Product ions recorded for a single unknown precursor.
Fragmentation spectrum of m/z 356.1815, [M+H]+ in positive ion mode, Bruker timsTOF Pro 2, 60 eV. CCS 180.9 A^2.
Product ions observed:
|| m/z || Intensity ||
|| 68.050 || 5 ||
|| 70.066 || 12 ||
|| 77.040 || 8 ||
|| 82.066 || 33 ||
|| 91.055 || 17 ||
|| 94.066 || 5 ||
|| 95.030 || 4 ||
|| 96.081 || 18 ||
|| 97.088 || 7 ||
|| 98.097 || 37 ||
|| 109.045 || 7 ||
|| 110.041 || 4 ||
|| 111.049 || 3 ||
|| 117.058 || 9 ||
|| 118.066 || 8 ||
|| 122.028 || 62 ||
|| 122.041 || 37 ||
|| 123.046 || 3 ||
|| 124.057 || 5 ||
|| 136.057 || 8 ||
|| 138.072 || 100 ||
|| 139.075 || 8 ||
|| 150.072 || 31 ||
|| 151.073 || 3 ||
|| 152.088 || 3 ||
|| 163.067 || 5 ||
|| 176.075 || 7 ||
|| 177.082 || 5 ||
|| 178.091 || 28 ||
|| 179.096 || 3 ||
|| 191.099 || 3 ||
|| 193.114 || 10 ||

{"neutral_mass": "355.1730", "precursor_ion": "C17H27FN3O2S+", "fragments": "138.072 C8H9FN+; 122.041 C7H5FN+; 122.028 C3H8NO2S+; 98.097 C6H12N+; 82.066 C5H8N+", "formula": "C17H26FN3O2S", "rdbe": "6", "groups": "tertiary amine; aniline nitrogen; sulfonamide; benzene ring; piperidine; piperazine; aryl fluoride", "name": "1-(2-fluorophenyl)-4-[(1-methanesulfonylpiperidin-3-yl)methyl]piperazine", "smiles": "CS(=O)(=O)N1CCCC(CN2CCN(c3ccccc3F)CC2)C1"}
